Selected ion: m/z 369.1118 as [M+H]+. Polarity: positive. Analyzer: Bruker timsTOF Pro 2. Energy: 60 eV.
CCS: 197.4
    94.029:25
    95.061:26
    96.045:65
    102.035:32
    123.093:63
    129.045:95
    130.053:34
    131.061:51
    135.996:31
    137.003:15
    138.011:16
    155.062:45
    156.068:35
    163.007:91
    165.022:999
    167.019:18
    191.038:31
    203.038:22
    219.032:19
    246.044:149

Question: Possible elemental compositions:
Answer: C15H26FO3PS2 (+0.1 ppm), C19H17ClN4O2 (+1.4 ppm), C14H17ClF4N4O (+4.9 ppm); 138 CHNOPSFCl formulas within 10 ppm
Question: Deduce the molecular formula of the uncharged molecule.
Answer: C19H17ClN4O2
Question: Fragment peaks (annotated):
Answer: 246.044 C12H9ClN3O+, 165.022 C8H6ClN2+, 163.007 C8H4ClN2+, 156.068 C10H8N2+, 131.061 C8H7N2+, 129.045 C8H5N2+, 123.093 C7H11N2+, 96.045 C5H6NO+
Question: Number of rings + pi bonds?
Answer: 13
Question: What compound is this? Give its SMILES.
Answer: CCN(C(=O)C1CC(=O)N(c2ccc(C#N)c(Cl)c2)C1)c1ccncc1
